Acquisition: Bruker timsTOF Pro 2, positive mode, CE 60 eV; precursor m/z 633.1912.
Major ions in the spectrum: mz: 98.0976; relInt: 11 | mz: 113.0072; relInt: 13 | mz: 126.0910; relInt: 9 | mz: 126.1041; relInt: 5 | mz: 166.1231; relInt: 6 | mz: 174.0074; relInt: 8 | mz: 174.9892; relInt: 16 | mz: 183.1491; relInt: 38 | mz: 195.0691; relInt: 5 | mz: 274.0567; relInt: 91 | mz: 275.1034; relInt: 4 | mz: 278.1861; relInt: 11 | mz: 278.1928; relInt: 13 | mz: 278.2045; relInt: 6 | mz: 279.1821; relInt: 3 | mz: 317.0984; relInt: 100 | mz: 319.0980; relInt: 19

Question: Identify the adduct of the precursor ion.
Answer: [2M+H]+
Question: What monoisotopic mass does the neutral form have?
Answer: 316.0915
Question: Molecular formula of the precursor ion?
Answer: C26H41N4O6S4+
Question: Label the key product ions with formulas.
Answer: 317.0984 C13H21N2O3S2+; 274.0567 C11H16NO3S2+; 174.9892 C6H7O2S2+; 126.0910 C7H12NO+; 98.0976 C6H12N+
Question: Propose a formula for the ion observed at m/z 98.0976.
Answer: C6H12N+
Question: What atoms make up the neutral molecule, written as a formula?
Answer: C13H20N2O3S2
Question: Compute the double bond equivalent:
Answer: 5
Question: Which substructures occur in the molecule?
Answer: amide; sulfone; secondary amine; piperidine; thiophene
Question: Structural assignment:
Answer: CC1NCCCC1C(=O)NCc1ccc(S(C)(=O)=O)s1
